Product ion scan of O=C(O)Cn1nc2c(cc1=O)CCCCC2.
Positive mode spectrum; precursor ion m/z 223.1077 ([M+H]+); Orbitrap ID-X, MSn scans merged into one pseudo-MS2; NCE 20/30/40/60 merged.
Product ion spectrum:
Intense: m/z 177.102
Moderate: m/z 79.054	80.049	91.054	93.057	95.049	95.060	106.065	120.081	134.060	148.076	149.107	165.102	205.097	223.108
Faint: m/z 107.060
